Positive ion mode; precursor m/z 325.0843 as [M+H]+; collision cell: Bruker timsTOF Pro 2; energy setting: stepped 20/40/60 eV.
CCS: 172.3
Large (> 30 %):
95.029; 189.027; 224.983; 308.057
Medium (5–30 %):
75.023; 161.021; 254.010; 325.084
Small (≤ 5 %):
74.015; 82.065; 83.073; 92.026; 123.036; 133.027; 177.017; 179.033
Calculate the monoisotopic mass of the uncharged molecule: 324.0755. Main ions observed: 308.057 C12H13F3NO3S+; 254.010 C8H7F3NO3S+; 224.983 C7H4F3O3S+; 161.021 C7H4F3O+; 75.023 C6H3+. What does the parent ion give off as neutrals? H3N (ammonia) to 308.057. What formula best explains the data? C12H15F3N2O3S. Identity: 1-[4-(trifluoromethoxy)benzenesulfonyl]piperidin-3-amine. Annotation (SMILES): NC1CCCN(S(=O)(=O)c2ccc(OC(F)(F)F)cc2)C1.
